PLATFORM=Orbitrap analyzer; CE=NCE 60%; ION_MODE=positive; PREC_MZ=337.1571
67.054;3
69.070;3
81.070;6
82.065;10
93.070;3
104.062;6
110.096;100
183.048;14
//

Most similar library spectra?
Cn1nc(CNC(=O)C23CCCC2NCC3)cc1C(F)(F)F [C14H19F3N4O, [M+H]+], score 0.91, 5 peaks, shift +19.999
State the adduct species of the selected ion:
[M+H]+
Formula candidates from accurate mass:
C18H17FN6 (-0.1 ppm), C12H25ClN6OS (-0.3 ppm), C17H24N2O3S (-2.8 ppm); 27 CHNOPSFCl formulas within 5 ppm
Elemental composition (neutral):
C17H24N2O3S
Best-matching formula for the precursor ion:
C17H25N2O3S+
Predicted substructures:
amide; sulfone; secondary amine; benzene ring; pyrrolidine
Propose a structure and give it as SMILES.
C1CC2(C(=O)NCCc3ccccc3S(C)(=O)=O)CCCC2N1
